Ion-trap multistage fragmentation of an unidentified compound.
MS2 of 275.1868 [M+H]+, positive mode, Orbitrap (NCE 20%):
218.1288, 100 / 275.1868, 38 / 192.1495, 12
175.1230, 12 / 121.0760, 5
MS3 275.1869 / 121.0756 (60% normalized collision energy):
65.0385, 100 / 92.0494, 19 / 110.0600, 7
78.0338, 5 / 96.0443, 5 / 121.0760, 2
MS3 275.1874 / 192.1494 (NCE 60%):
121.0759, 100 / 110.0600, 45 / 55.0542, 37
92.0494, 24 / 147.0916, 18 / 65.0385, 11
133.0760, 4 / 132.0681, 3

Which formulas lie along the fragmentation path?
C15H23N4O+, minus C8H14N2O gives C7H9N2+
C15H23N4O+, minus C4H5NO gives C11H18N3+
- Molecular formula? C15H22N4O
- Top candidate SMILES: Cc1cccc(N2CCC(NC(=O)NC3CC3)CC2)n1
